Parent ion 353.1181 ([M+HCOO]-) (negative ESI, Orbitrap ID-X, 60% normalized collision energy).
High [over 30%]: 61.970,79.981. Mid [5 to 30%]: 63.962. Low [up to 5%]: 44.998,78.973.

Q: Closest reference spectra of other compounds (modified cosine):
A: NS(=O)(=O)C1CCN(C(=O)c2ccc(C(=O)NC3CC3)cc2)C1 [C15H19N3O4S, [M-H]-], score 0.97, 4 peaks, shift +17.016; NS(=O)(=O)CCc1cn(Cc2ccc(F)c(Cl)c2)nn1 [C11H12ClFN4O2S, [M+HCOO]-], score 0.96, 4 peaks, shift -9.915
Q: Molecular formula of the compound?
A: C15H20N2O3S
Q: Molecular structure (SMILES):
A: Cc1cccc(C2(C(=O)N3CCC(S(N)(=O)=O)C3)CC2)c1
